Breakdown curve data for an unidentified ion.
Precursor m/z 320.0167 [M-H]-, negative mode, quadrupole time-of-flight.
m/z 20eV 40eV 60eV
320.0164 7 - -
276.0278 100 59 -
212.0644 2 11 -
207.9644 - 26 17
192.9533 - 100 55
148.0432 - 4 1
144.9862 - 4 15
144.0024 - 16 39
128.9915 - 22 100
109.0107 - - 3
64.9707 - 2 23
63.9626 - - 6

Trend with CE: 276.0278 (C11H12ClFNO2S-) dominant early, 128.9915 (C6H3ClF-) dominant late.
{"fragments": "276.0278 C11H12ClFNO2S-; 207.9644 C6H4ClFNO2S-; 192.9533 C6H3ClFO2S-; 128.9915 C6H3ClF-; 64.9707 HO2S-", "formula": "C12H13ClFNO4S", "smiles": "O=C(O)C1CCCN(S(=O)(=O)c2cc(F)cc(Cl)c2)C1", "name": "(3S)-1-(3-chloro-5-fluorobenzenesulfonyl)piperidine-3-carboxylic acid"}
